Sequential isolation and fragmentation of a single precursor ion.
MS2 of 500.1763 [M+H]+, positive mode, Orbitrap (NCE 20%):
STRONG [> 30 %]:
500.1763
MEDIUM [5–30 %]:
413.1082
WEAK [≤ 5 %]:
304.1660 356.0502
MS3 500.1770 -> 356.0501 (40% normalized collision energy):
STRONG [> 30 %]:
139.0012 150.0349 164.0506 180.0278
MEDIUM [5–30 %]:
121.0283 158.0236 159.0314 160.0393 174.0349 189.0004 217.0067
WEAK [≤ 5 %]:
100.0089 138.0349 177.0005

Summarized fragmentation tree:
C24H27FN5O4S+ -(C7H16N2O)-> C17H11FN3O3S+
FORMULA	C24H26FN5O4S
NAME	N-(2-FLUOROPHENYL)-5-[(4-{[3-(MORPHOLIN-4-YL)PROPYL]CARBAMOYL}PHENOXY)METHYL]-1,3,4-THIADIAZOLE-2-CARBOXAMIDE
SMILES	O=C(NCCCN1CCOCC1)c1ccc(OCc2nnc(C(=O)Nc3ccccc3F)s2)cc1
